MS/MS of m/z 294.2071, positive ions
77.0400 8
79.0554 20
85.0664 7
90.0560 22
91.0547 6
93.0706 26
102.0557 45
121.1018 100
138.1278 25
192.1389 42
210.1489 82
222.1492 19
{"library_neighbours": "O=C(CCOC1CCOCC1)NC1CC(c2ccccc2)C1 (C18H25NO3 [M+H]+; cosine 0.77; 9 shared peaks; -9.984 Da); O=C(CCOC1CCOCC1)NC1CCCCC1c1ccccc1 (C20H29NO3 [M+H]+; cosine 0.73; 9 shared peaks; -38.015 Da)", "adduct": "[M+H-NH3]+", "neutral_mass": "310.2256", "candidate_formulas": "C10H30N8OS (+0.1 ppm), C17H30N2O3 (+2.4 ppm), C17H33ClF2 (+8.0 ppm); 11 CHNOPSFCl formulas within 10 ppm", "formula": "C17H30N2O3", "precursor_ion": "C17H28NO3+", "smiles": "NC1CC2CCCC(C1)C2NC(=O)CCOC1CCOCC1", "instrument": "Bruker timsTOF Pro 2", "collision_energy": "40 eV", "ccs": "172.0"}
